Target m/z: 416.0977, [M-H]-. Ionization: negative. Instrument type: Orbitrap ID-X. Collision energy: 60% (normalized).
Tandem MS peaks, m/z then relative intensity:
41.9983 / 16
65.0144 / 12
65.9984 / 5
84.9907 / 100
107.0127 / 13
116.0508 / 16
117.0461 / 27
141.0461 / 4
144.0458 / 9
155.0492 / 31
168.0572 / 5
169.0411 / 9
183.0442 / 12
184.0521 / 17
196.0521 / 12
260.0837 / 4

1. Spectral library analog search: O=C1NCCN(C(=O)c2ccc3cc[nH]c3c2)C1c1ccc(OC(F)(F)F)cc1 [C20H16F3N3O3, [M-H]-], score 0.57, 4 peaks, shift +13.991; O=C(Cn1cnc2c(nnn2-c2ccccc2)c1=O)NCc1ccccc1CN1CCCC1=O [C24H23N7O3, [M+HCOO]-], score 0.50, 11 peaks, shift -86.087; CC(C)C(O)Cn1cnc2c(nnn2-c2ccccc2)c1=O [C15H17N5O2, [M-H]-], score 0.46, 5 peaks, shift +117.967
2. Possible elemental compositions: C19H14F3N5O3 (+0.2 ppm), C12H24Cl2F3N3O5 (+1.1 ppm), C23H17FN3O2P (+1.8 ppm), C16H30Cl2NO3PS (-2.7 ppm), C15H22F3NO7S (-4.6 ppm); 101 CHNOPSFCl formulas within 5 ppm
3. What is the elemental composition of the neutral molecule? C19H14F3N5O3
4. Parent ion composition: C19H13F3N5O3-
5. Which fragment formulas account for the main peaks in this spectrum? 84.9907 CF3O-, 41.9983 CNO-
6. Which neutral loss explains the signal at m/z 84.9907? C18H13N5O2
7. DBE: 14
8. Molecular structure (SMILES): O=c1c2nnn(-c3ccccc3)c2ncn1CC(O)c1ccc(OC(F)(F)F)cc1
